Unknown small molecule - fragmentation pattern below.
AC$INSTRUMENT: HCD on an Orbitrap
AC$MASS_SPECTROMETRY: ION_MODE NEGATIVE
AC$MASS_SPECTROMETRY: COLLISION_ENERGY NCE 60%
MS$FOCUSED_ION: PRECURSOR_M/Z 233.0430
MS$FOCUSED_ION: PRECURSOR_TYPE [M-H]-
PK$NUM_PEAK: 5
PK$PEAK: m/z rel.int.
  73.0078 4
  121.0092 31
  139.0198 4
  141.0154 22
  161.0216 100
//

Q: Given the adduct [M-H]-, what is the neutral mass? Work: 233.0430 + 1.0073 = 234.0503 Da.
Taking C10H9F3O3 from the 9 candidates at 5 ppm (-0.4 ppm error, RDBE 5).
With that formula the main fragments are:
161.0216 C7H4F3O-, loss of C3H4O2
141.0154 C7H3F2O-, loss of C3H5FO2
121.0092 C7H2FO-, loss of C3H6F2O2
73.0078 C6H-, loss of C4H7F3O3
The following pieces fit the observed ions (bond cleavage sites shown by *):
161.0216 *Oc1ccc(C(F)(F)F)cc1
73.0078 *c1ccc(*)cc1
With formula C10H9F3O3, the structure that explains the spectrum is CC(Oc1ccc(C(F)(F)F)cc1)C(=O)O.
